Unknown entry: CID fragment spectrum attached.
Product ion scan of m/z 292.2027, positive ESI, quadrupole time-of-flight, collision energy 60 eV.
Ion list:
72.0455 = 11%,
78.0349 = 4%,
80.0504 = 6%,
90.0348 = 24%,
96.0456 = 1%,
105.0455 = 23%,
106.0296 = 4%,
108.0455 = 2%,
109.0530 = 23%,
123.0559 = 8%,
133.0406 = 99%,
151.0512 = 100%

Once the [M+H]+ adduct is accounted for, M = 292.2027 - 1.0073 = 291.1954 Da.
How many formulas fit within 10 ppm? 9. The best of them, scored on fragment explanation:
C9H25N9S +0.2 ppm, 2%
C16H25N3O2 +2.6 ppm, 95%
C9H22FN9O +7.9 ppm, 10%
No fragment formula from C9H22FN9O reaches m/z 151.0512, yet C16H25N3O2 explains it as C7H7N2O2+.
The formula C16H25N3O2 best accounts for the observed fragments, at +2.6 ppm and RDBE 6.
Going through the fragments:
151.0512 C7H7N2O2+, loss of C9H19N
133.0406 C7H5N2O+, loss of C9H21NO
109.0530 C6H7NO+, loss of C10H19N2O
105.0455 C6H5N2+, loss of C10H21NO2
90.0348 C6H4N+, loss of C10H22N2O2
Interpreted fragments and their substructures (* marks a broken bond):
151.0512 *Oc1cc(CNC(*)=O)ccn1
133.0406 *C(=O)NCc1ccnc(*)c1
109.0530 *Cc1ccnc(O*)c1
105.0455 *NCc1ccnc(*)c1
ID: CC1CCC(Oc2cc(CNC(=O)N(C)C)ccn2)CC1  FORMULA: C16H25N3O2
